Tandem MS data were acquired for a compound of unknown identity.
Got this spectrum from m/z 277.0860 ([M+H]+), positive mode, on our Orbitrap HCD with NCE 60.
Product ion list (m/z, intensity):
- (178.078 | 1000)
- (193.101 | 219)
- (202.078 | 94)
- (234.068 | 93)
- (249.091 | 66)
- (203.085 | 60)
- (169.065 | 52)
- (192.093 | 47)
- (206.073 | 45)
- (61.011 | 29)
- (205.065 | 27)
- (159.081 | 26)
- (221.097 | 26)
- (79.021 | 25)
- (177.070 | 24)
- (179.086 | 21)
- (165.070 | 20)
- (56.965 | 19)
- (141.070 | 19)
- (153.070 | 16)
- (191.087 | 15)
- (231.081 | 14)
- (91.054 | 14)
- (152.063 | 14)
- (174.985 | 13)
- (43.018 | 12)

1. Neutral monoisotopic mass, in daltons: 276.0786
2. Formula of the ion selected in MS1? C18H13O3+
3. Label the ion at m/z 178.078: C14H10+
4. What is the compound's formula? C18H12O3
5. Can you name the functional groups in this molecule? ketone, benzene ring, furan
6. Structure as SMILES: Cc1coc2c1C(=O)C(=O)c1c-2ccc2c(C)cccc12
7. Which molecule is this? Tanshinone I
8. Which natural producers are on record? Salvia miltiorrhiza, Salvia yunnanensis, Salvia trijuga, Salvia przewalskii and 7 more
